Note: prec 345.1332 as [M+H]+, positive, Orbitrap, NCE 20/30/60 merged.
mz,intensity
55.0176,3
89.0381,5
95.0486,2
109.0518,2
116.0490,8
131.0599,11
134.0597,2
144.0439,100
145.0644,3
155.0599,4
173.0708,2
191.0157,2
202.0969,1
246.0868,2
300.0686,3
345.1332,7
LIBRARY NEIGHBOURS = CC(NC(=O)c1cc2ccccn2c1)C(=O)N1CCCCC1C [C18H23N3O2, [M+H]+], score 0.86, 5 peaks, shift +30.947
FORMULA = C20H16N4O2
PRECURSOR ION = C20H17N4O2+
FRAGMENTS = 144.0439 C9H6NO+, 131.0599 C8H7N2+, 116.0490 C8H6N+
RDBE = 15
GROUPS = amide, benzene ring, indole
SMILES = O=C(c1cc2ccccc2[nH]1)N1CC(c2nc(-c3ccccc3)no2)C1
